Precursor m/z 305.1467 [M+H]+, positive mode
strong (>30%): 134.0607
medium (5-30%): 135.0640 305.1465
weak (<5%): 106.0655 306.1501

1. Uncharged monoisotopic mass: 304.1387
2. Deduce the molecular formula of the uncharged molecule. C17H18F2N2O
3. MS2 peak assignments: 134.0607 C8H8NO+
4. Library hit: N-[2-(3,4-difluorophenyl)propyl]-3-(pyridin-2-yl)propanamide
5. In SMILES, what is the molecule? CC(CNC(=O)CCc1ccccn1)c1ccc(F)c(F)c1
6. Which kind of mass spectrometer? Bruker timsTOF Pro 2
7. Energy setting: 20 eV
8. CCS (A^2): 163.6
